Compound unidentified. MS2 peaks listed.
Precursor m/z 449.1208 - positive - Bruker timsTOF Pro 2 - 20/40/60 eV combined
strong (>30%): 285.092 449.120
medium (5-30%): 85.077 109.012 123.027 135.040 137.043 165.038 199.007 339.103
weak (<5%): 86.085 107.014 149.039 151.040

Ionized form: [M+H]+
Neutral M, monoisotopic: 448.1127
Precursor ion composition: C21H25N2O5S2+
Fragment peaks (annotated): 199.007 C8H7O4S+; 137.043 C8H9S+; 123.027 C7H7S+; 109.012 C6H5S+; 85.077 C4H9N2+
Assignment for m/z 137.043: C8H9S+
If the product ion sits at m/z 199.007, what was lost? C13H18N2OS
Predicted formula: C21H24N2O5S2
From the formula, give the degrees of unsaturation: 11
Which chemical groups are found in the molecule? amide; sulfonamide; thioether; benzene ring; piperazine
Annotated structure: O=C(CCSc1ccccc1)N1CCN(S(=O)(=O)c2ccc3c(c2)OCCO3)CC1
